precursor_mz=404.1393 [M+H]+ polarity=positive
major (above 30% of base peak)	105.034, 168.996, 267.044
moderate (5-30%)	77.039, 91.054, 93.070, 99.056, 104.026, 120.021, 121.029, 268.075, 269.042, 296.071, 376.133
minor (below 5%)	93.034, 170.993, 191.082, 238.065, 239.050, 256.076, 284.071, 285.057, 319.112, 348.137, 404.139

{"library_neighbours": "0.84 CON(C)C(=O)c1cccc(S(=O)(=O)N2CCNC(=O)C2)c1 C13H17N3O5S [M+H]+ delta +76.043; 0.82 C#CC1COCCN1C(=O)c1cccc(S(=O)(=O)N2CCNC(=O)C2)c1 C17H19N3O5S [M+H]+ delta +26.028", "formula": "C18H21N5O4S", "fragments": "267.044 C11H11N2O4S+; 168.996 C7H5O3S+; 105.034 C7H5O+; 91.054 C7H7+; 77.039 C6H5+", "diagnostic_ions": "105.034 = benzoyl; 77.039 = phenyl", "smiles": "C#CCCC1(CCNC(=O)c2cccc(S(=O)(=O)N3CCNC(=O)C3)c2)N=N1", "instrument": "Bruker timsTOF Pro 2", "collision_energy": "stepped 20/40/60 eV", "ccs": "190.1"}
